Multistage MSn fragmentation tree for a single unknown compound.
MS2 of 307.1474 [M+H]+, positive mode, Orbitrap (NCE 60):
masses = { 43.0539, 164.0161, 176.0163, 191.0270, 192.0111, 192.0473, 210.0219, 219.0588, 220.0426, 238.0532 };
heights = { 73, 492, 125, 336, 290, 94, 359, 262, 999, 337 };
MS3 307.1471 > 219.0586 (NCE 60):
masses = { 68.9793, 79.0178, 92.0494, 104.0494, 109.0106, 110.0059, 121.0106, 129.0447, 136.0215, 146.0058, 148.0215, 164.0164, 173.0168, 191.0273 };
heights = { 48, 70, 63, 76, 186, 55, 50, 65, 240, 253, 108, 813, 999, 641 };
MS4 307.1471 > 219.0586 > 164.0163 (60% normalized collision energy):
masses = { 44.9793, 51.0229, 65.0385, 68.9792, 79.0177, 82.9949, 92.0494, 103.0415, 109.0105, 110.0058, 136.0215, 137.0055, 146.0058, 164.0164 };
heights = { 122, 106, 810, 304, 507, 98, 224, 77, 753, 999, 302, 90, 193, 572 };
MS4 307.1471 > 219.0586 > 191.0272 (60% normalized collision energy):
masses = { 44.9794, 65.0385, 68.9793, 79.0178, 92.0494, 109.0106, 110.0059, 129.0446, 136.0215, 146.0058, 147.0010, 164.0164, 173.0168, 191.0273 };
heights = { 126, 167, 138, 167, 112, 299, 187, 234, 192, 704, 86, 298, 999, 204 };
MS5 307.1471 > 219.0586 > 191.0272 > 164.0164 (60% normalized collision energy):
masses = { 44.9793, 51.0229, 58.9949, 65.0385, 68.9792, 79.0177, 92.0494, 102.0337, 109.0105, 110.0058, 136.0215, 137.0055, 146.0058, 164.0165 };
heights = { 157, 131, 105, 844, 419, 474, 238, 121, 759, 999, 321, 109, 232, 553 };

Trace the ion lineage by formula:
C16H23N2O2S+ -(C5H12O)-> C11H11N2OS+ -(C3H5N)-> C8H6NOS+
C16H23N2O2S+ -(C5H12O)-> C11H11N2OS+ -(C2H4)-> C9H7N2OS+ -(CHN)-> C8H6NOS+
Top-ranked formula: C16H22N2O2S
Elucidated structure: CCn1ccc2sc(C)c(C(=O)NCCC(C)C)c2c1=O
